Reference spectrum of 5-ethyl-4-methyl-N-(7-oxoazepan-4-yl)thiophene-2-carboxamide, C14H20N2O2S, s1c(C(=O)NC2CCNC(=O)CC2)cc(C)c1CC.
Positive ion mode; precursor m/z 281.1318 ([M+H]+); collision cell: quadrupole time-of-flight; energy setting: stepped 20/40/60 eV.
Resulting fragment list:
+++ (above 30% of base peak): 153.037 | ++ (5-30%): 91.054,110.019,138.014,155.034,263.121 | + (below 5%): 125.042
CCS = 170.7
